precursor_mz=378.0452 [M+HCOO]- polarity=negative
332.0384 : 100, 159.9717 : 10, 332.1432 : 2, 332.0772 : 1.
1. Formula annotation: C13H17Cl2N3OS
2. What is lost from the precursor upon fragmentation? CH2O2 (formic acid from the adduct) to 332.0384
3. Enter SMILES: Clc1cc(NC(=S)NCCN2CCOCC2)ccc1Cl
4. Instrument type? Orbitrap ID-X
5. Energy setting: 15% (normalized)
